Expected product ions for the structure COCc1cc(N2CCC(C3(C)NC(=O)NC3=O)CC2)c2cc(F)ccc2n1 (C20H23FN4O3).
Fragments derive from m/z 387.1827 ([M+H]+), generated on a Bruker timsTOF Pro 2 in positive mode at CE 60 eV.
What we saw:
133.045/0.09
134.042/0.10
147.036/0.07
160.056/0.24
174.071/0.08
175.068/0.08
176.074/0.16
186.066/0.07
187.067/0.27
199.068/0.13
200.077/0.10
201.083/0.18
212.078/0.06
213.083/1.00
219.094/0.06
225.085/0.07
226.090/0.11
227.098/0.22
241.114/0.31
273.140/0.08
Ion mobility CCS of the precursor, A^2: 196.3
